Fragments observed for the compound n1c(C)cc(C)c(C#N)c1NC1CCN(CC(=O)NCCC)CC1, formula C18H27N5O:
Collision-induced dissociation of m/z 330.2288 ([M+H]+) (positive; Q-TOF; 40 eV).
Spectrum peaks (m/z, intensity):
- MAJOR, > 30 %: 96.0815 [C6H10N+],200.1189 [C12H14N3+]
- MODERATE, 5–30 %: 72.0811 [C4H10N+],129.1030 [C6H13N2O+],124.0766 [C7H10NO+],84.0812 [C5H10N+]
